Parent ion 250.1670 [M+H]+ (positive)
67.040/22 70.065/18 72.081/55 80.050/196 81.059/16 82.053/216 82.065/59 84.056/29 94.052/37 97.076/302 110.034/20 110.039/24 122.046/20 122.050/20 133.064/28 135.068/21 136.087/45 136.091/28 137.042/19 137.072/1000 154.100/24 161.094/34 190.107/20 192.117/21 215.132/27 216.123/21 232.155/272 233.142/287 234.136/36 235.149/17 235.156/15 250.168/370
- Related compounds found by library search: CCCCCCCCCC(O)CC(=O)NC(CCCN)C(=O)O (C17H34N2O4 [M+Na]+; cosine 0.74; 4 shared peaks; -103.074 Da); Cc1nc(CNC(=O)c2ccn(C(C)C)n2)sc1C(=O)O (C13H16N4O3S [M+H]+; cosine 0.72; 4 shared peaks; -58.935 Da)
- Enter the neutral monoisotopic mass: 249.1590
- Possible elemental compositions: C9H20FN5O2 (-1.5 ppm), C12H19N5O (+3.1 ppm), C11H24ClN3O (-4.3 ppm); 6 CHNOPSFCl formulas within 10 ppm
- What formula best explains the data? C12H19N5O
- What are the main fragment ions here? 234.136 C11H16N5O+; 233.142 C12H17N4O+; 232.155 C12H18N5+; 97.076 C5H9N2+; 94.052 C5H6N2+; 80.050 C5H6N+; 72.081 C4H10N+
- RDBE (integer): 6
- What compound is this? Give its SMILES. CC(C)c1cc(-c2nc(C(N)C(C)C)no2)n[nH]1
- Instrument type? Bruker timsTOF Pro 2
- Which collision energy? 20/40/60 eV combined
- Collision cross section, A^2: 161.1
